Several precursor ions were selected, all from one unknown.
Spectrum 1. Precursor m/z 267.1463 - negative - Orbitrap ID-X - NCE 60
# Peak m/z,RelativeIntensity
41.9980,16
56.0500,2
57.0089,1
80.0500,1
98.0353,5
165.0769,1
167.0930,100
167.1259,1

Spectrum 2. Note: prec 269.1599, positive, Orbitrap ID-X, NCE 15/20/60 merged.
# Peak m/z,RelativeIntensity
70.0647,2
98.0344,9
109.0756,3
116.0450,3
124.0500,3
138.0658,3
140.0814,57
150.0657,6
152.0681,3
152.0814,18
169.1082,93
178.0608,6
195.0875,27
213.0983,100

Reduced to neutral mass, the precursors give 268.1536 from 267.1463 as [M-H]-, 268.1526 from 269.1599 as [M+H]+.
1. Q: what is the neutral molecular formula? C12H20N4O3
2. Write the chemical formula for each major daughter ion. from the [M-H]- precursor, 98.0353 C3H4N3O-, 41.9980 CNO-
3. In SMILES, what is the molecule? CC(C)(C)OC(=O)N1CCCC(c2n[nH]c(=O)[nH]2)C1
